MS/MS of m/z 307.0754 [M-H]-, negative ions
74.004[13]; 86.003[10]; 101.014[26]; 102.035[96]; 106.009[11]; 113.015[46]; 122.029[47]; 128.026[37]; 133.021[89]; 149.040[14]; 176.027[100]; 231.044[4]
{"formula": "C15H9FN6O", "fragments": "128.026 C7H2N3-, 106.009 C6HFN-, 102.035 C7H4N-", "smiles": "N#Cc1ccc(C(=O)Nc2cc(-n3cnnn3)ccc2F)cc1", "instrument": "Bruker timsTOF Pro 2", "collision_energy": "60 eV", "ccs": "169.1"}
